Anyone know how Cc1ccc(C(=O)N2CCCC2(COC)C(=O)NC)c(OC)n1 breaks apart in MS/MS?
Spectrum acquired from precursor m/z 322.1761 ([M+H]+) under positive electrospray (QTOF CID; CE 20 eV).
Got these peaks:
Mz=114.092 height=22
Mz=136.039 height=4
Mz=150.055 height=100
Mz=249.124 height=23
Mz=263.140 height=43
Mz=290.151 height=17
Mz=291.139 height=11
Mz=322.176 height=30
CCS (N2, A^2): 174.4
